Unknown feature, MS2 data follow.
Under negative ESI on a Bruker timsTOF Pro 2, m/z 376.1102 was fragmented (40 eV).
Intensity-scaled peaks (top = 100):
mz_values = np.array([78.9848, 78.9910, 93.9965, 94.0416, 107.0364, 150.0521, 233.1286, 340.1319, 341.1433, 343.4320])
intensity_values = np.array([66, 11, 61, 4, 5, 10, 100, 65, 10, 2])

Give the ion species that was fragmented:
[M+Cl]-
Molecular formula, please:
C15H23N3O4S
Enter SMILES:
C1CC(C2CC2NC(=O)c2ccc(CNS(C)(=O)=O)o2)CCN1
